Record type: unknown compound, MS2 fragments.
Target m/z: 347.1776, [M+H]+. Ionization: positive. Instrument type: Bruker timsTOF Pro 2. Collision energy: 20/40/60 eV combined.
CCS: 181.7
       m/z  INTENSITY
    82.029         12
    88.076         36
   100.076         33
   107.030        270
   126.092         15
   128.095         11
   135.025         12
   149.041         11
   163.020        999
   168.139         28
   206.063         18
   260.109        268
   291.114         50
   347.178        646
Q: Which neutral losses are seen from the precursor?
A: C4H9NO (morpholine) to 260.109
Q: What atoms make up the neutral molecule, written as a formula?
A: C19H23FN2O3
Q: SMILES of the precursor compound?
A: CCC1CN(C(=O)c2cc3cccc(F)c3o2)CC1N1CCOCC1
